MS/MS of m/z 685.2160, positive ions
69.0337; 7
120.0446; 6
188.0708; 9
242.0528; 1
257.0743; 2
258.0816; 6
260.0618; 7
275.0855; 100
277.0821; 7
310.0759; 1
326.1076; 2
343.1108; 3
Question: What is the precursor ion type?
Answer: [2M+H]+
Question: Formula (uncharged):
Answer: C18H18N2O3S
Question: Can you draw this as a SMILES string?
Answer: CS(=O)c1ccc(NC(=O)c2cccc(NC(=O)C3CC3)c2)cc1
Question: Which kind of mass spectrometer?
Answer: Bruker timsTOF Pro 2
Question: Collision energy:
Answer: 60 eV
Question: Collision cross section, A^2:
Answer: 249.4
